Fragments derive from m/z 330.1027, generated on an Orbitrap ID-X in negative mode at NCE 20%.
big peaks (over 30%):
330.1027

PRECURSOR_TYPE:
[M-H]-
Formula:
C15H17N5O2S
